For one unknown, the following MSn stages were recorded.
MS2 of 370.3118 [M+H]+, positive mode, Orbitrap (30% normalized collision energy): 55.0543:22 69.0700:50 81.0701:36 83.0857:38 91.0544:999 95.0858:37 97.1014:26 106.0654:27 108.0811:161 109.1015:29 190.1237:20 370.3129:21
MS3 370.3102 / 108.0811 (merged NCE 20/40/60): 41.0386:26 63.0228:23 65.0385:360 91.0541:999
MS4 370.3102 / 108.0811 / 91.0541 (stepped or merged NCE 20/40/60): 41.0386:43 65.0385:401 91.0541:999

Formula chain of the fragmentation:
C25H40NO+, minus C18H30O gives C7H10N+, minus H3N gives C7H7+
- What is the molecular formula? C25H39NO
- 2D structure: CCCCCC=CCC=CCCCCCCCC(=O)NCc1ccccc1
- Can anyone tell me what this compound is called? N-Benzyl Linoleamide
- Producing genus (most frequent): Lepidium
